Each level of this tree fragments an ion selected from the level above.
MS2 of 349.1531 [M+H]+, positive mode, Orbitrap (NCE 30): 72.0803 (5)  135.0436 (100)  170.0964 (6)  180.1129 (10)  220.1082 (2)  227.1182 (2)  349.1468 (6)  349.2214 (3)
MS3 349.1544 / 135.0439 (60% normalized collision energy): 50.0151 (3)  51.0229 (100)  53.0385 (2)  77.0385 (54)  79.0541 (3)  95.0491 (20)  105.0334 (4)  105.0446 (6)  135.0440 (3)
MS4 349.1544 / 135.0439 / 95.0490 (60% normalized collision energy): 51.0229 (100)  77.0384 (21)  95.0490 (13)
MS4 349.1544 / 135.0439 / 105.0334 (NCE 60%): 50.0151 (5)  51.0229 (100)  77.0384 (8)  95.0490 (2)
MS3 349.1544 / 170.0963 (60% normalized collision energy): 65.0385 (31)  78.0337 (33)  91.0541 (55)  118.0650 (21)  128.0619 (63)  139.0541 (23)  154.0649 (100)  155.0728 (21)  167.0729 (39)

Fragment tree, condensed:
C21H21N2O3+, minus C13H14N2O gives C8H7O2+, minus C2O gives C6H7O+
C21H21N2O3+, minus C13H14N2O gives C8H7O2+, minus CH2O gives C7H5O+
C21H21N2O3+, minus C9H9NO3 gives C12H12N+
{"formula": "C21H20N2O3", "smiles": "c12ccc(CNC(=O)Cc3cccn3-c3ccc(C)cc3)cc1OCO2", "name": "N-[(2H-1,3-BENZODIOXOL-5-YL)METHYL]-2-[1-(4-METHYLPHENYL)-1H-PYRROL-2-YL]ACETAMIDE"}
